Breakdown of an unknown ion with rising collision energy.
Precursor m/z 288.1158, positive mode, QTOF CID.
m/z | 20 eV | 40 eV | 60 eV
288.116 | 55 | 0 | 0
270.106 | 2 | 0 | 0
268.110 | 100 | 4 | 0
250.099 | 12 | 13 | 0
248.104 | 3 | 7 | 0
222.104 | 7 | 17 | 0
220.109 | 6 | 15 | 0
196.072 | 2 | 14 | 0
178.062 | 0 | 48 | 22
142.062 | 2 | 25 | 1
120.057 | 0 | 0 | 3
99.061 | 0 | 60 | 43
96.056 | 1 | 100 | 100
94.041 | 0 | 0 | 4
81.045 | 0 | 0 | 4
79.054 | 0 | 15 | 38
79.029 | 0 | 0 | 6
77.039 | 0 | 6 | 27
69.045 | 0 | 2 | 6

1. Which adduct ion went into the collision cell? [M+H]+
2. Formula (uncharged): C12H15F2N3O3
3. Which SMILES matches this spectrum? O=C(O)Cn1ccc(NC(=O)C2CCC(F)(F)CC2)n1
